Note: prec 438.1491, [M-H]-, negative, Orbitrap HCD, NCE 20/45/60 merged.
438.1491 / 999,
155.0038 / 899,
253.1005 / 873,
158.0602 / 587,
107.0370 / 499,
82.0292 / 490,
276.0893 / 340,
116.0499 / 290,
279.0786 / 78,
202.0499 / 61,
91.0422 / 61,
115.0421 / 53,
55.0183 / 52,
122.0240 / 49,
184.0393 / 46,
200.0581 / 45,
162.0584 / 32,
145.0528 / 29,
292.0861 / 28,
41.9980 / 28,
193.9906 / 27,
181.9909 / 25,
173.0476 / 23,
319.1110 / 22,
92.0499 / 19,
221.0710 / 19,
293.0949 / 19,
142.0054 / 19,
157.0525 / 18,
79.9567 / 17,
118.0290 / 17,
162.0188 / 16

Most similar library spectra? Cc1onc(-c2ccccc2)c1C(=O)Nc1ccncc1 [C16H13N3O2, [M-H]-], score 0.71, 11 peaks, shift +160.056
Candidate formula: C23H25N3O4S
Product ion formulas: 253.1005 C12H17N2O2S-; 155.0038 C6H5NO2S-; 82.0292 C4H4NO-
Which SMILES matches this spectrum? Cc1onc(-c2ccccc2)c1C(=O)Nc1ccc(S(=O)(=O)N2CCC(C)CC2)cc1
